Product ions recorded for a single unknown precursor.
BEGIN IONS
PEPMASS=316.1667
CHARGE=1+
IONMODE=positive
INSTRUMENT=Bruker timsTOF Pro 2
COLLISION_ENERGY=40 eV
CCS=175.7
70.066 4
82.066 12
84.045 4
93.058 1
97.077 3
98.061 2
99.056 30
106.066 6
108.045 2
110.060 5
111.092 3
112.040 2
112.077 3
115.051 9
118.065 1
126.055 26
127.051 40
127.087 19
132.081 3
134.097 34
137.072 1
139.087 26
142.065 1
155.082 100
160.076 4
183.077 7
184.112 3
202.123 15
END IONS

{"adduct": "[M+H]+", "formula": "C17H21N3O3", "smiles": "CC1Cc2ccccc2N1C(=O)CCCN1C(=O)CN(C)C1=O", "name": "1-methyl-3-[4-(2-methyl-2,3-dihydro-1H-indol-1-yl)-4-oxobutyl]imidazolidine-2,4-dione"}
